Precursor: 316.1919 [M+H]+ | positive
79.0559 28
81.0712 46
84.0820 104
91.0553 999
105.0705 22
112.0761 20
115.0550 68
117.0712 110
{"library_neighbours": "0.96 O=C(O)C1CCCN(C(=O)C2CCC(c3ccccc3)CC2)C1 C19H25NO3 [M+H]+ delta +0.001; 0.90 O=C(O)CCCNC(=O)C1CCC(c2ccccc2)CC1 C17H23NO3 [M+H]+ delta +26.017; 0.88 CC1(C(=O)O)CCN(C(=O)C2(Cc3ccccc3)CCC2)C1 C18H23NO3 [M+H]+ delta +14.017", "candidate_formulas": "C16H26FNO4 (+0.1 ppm), C14H28F3NOS (+0.8 ppm), C10H27FN5O3P (+3.4 ppm), C19H25NO3 (+3.7 ppm), C16H27ClFN3 (-9.9 ppm); 18 CHNOPSFCl formulas within 10 ppm", "formula": "C19H25NO3", "fragments": "117.0712 C9H9+; 115.0550 C9H7+; 91.0553 C7H7+; 84.0820 C5H10N+; 81.0712 C6H9+", "name": "3-methyl-1-(4-phenylcyclohexanecarbonyl)pyrrolidine-3-carboxylic acid", "smiles": "C1CC(C(=O)N2CCC(C)(C(=O)O)C2)CCC1c1ccccc1", "instrument": "Bruker timsTOF Pro 2", "collision_energy": "60 eV", "ccs": "182.8"}
